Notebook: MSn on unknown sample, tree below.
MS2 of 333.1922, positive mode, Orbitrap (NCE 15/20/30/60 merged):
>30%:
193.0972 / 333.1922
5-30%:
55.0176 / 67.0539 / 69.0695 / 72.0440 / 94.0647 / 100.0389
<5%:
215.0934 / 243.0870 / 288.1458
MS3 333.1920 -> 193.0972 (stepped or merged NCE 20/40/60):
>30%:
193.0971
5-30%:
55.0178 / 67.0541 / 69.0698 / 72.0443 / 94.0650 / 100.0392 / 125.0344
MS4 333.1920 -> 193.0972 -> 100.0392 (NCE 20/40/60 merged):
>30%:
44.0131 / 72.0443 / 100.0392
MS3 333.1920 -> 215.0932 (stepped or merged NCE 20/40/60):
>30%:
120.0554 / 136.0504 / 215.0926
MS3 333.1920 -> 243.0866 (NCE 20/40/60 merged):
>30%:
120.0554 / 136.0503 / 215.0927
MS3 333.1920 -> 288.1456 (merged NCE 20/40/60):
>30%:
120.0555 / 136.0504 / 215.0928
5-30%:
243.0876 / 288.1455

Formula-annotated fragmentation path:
C17H25N4O3+ -(C7H12N2O)-> C10H13N2O2+
C17H25N4O3+ -(C6H14O2)-> C11H11N4O+
C17H25N4O3+ -(C5H14O)-> C12H11N4O2+
C17H25N4O3+ -(CH5N2)-> C16H20N2O3+
ADDUCT: [M+H]+
FORMULA: C17H24N4O3
SMILES: O=C1CC2(CCN(C(=O)CCc3nnc(C4CCCC4)o3)C2)CN1
